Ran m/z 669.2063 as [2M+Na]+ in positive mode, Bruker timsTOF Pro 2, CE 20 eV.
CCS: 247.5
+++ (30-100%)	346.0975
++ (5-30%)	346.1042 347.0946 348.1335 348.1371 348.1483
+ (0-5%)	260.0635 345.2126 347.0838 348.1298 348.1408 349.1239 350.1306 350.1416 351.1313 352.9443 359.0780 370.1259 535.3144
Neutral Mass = 323.1081
Formula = C15H15F2N3O3
Smiles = Cc1cc(F)c(C(=O)Nc2cnn(C(C)(C)C(=O)O)c2)cc1F
Name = 2-[4-(2,5-difluoro-4-methylbenzamido)-1H-pyrazol-1-yl]-2-methylpropanoic acid
